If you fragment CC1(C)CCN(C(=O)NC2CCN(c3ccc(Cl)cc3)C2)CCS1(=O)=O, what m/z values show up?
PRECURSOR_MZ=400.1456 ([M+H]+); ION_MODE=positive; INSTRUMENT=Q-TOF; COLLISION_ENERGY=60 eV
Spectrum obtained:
104.0169:15[C3H6NOS+] 111.0000:17[C6H4Cl+] 117.0580:15[C8H7N+] 122.0275:13[C3H8NO2S+] 130.0656:7[C9H8N+] 138.0111:56[C7H5ClN+] 143.0736:9[C10H9N+] 152.0270:7 178.0425:29[C10H9ClN+] 180.0581:100[C10H11ClN+] 195.0330:11[C9H8ClN2O+] 223.0643:11[C11H12ClN2O+]
